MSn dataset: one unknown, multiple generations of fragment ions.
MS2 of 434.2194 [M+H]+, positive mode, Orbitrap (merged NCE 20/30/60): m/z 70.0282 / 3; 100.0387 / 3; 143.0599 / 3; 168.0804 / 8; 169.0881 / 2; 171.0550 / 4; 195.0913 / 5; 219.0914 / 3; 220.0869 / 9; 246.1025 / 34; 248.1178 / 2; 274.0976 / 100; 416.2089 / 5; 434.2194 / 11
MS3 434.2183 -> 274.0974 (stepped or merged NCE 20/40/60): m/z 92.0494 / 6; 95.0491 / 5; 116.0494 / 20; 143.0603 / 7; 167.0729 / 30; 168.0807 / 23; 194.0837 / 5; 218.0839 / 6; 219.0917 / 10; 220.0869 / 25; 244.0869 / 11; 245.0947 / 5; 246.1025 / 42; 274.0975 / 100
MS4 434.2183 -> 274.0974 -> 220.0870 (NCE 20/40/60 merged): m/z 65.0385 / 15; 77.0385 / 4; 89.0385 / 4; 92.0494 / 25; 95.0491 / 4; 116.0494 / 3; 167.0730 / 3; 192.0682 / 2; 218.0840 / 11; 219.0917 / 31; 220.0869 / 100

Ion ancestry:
C24H28N5O3+ -(C7H16N2O2)-> C17H12N3O+
Which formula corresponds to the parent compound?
C24H27N5O3
SMILES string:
O=C(CCCCCCNC(=O)c1cnc(N(c2ccccc2)c2ccccc2)nc1)NO
